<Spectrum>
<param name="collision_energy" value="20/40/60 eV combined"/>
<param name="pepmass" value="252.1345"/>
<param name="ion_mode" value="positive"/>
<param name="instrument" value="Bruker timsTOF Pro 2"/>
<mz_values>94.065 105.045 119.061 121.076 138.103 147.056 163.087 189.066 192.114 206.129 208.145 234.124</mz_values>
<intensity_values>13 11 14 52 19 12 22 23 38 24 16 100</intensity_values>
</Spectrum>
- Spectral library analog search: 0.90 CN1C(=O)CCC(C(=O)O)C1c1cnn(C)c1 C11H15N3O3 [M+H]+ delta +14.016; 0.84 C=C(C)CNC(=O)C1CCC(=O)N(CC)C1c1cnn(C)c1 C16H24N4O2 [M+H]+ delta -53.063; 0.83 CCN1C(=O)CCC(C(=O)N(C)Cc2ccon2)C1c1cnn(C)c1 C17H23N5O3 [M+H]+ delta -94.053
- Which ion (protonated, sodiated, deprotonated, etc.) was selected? [M+H]+
- Which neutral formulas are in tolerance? C12H17N3O3 (+0.9 ppm), C10H19F2N3S (+1.8 ppm), C9H18FN3O4 (-3.6 ppm), C7H18ClN7O (+4.3 ppm), C12H20ClF2N (+7.9 ppm); 9 CHNOPSFCl formulas within 10 ppm
- So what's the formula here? C12H17N3O3
- Assign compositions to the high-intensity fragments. 234.124 C12H16N3O2+, 192.114 C10H14N3O+, 121.076 C7H9N2+
- Inferred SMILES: CCN1C(=O)CCC(C(=O)O)C1c1cnn(C)c1
